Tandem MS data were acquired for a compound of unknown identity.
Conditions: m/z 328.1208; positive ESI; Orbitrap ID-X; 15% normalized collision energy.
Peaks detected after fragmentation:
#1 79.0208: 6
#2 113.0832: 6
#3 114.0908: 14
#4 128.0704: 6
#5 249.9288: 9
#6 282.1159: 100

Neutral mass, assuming [M+H]+: 328.1208 - 1.0073 = 327.1135 Da.
The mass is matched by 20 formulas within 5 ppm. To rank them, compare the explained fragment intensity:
C13H23F2NO2S2 -0.9 ppm, 94%
C10H22ClN5O3S +1.0 ppm, 94%
C15H21NO5S -1.6 ppm, 94%
C17H18N3O2P -0.4 ppm, 90%
Parsimony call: C15H21NO5S (-1.6 ppm, RDBE 6) beats C13H23F2NO2S2, which covers the fragments equally but needs more heteroatom kinds.
Working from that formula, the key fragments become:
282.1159 C14H20NO3S+, loss of formic acid (or H2O + CO) (CH2O2)
128.0704 C6H10NO2+, loss of C9H12O3S
114.0908 C6H12NO+, loss of C9H10O4S
113.0832 C6H11NO+, loss of C9H11O4S
Give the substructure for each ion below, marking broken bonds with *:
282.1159 *C(CC1CCOC1)NS(=O)(=O)c1ccccc1CC
114.0908 *NC(*)CC1CCOC1
113.0832 *NC(*)CC1CCOC1
Our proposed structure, CCc1ccccc1S(=O)(=O)NC(CC1CCOC1)C(=O)O, matches the formula C15H21NO5S.
